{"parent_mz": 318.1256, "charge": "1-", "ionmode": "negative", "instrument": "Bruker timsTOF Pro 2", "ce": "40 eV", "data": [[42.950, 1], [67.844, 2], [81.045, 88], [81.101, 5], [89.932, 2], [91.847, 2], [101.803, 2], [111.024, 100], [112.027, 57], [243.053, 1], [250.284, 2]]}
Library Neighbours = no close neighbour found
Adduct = [M-H]-
Neutral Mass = 319.1332
Formula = C16H18FN3O3
Smiles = Cn1nccc1C1OCCC1NC(=O)COc1ccc(F)cc1
